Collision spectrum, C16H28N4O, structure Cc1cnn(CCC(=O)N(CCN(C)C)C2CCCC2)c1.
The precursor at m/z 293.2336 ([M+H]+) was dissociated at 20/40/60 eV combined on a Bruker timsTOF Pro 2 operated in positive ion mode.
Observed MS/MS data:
strong (>30%): 98.0607 [C5H8NO+] 166.1234 [C10H16NO+] 211.1806 [C12H23N2O+]
medium (5-30%): 137.0716 [C7H9N2O+] 293.2327 [C16H29N4O+]
weak (<5%): 69.0704 [C5H9+] 83.0608 [C4H7N2+]
